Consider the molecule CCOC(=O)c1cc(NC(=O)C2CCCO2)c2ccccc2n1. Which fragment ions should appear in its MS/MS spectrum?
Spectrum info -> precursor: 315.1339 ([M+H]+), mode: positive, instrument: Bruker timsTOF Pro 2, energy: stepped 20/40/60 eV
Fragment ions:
| Ion m/z | RA | Annotation |
| ---: | ---: | ---: |
| 315.134 | 100 | C17H19N2O4+ |
| 259.109 | 5 | C14H15N2O3+ |
| 241.098 | 27 | C14H13N2O2+ |
| 223.088 | 15 | C14H11N2O+ |
| 218.093 | 5 |  |
| 217.098 | 30 | C12H13N2O2+ |
| 211.088 | 3 | C13H11N2O+ |
| 189.067 | 14 | C10H9N2O2+ |
| 171.057 | 8 | C10H7N2O+ |
| 161.072 | 3 | C9H9N2O+ |
| 144.054 | 6 |  |
| 143.062 | 37 | C9H7N2+ |
| 116.050 | 29 |  |
